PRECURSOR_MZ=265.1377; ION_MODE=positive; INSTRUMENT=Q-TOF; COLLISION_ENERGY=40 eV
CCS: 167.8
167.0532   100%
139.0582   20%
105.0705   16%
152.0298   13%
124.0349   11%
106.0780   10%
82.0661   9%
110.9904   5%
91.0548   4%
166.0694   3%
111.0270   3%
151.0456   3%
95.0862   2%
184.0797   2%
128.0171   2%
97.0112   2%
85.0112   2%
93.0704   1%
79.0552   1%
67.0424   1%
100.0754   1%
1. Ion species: [M+H]+
2. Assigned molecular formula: C14H20N2OS
3. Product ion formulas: 167.0532 C9H11OS+, 152.0298 C8H8OS+, 139.0582 C8H11S+
4. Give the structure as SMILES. CCC(CC#N)NC(=O)c1ccc(C(C)(C)C)s1
5. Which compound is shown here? 5-tert-butyl-N-(1-cyanobutan-2-yl)thiophene-2-carboxamide
